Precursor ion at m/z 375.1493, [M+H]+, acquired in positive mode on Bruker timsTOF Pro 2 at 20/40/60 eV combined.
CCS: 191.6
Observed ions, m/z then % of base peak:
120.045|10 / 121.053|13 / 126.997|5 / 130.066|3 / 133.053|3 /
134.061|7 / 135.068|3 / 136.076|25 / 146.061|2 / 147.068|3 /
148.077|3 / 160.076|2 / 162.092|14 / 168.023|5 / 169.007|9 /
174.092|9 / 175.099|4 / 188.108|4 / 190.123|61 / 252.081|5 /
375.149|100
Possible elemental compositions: C18H22N4O3S (+2.0 ppm), C13H28FN2O5PS (-5.4 ppm), C13H26ClF2N4O2P (-7.9 ppm), C12H27N2O9P (-9.1 ppm); 102 CHNOPSFCl formulas within 10 ppm. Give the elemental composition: C18H22N4O3S. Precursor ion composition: C18H23N4O3S+. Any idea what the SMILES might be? COc1ccccc1N1CCC(NC(=O)c2csc(NC(C)=O)n2)CC1.
